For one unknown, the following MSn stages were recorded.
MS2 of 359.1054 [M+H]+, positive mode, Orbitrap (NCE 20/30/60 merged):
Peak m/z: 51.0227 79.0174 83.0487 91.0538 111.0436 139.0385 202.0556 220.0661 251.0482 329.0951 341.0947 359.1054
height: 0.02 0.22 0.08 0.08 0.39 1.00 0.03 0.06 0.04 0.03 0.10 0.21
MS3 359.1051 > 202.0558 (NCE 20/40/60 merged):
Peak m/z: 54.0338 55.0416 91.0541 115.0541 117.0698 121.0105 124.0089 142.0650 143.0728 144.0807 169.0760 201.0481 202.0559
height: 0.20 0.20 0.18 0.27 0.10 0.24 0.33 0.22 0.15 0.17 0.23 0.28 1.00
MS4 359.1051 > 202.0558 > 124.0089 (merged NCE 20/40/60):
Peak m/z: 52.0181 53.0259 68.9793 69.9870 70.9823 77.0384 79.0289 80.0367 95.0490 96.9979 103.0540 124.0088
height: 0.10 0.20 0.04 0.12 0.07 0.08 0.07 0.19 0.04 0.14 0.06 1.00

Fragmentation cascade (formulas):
C18H19N2O4S+ -(C7H9O4)-> C11H10N2S+ -(C6H6)-> C5H4N2S+
FORMULA	C18H18N2O4S
SMILES	COC(=O)c1ccc(CSc2ncc(CO)n2Cc2ccccc2)o1
